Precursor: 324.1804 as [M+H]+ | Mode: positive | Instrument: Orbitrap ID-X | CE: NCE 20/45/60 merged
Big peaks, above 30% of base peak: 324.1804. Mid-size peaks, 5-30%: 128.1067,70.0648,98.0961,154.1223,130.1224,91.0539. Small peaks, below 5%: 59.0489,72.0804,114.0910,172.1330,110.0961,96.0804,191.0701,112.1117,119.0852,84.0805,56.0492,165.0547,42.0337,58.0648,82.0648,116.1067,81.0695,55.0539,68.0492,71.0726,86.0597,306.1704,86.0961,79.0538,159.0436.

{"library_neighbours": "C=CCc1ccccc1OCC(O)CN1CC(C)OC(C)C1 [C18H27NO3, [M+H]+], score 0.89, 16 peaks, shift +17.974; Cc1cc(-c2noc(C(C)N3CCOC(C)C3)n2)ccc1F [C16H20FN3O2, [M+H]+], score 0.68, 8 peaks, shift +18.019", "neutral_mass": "323.1733", "formula": "C17H25NO5", "fragments": "154.1223 C9H16NO+, 130.1224 C7H16NO+, 128.1067 C7H14NO+, 98.0961 C6H12N+, 70.0648 C4H8N+", "rdbe": "6", "smiles": "COC(=O)c1ccc(OCC(O)CN2CC(C)OC(C)C2)cc1"}
